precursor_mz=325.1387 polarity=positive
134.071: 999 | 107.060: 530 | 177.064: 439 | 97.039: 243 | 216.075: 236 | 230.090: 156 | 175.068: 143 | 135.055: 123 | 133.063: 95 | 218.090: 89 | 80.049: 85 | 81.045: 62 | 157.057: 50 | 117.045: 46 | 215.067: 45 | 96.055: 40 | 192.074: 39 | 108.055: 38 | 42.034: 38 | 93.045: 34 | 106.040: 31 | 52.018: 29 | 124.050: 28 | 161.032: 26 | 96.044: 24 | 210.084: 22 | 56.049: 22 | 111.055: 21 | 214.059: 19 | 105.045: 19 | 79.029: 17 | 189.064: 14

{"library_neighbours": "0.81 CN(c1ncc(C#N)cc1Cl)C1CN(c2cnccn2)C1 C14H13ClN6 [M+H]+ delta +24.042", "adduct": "[M+H]+", "candidate_formulas": "C18H25ClOS (-0.1 ppm), C14H15F3N6 (+1.2 ppm), C15H23ClF2O3 (+3.2 ppm), C16H24N2OS2 (-4.9 ppm); 22 CHNOPSFCl formulas within 5 ppm", "formula": "C14H15F3N6", "groups": "pyrimidine, trifluoromethyl", "smiles": "FC(F)(F)c1cc(N(C)C2CN(c3cnccn3)C2)nc(C)n1", "name": "N,2-dimethyl-N-[1-(pyrazin-2-yl)azetidin-3-yl]-6-(trifluoromethyl)pyrimidin-4-amine", "instrument": "Orbitrap ID-X", "collision_energy": "NCE 60%"}
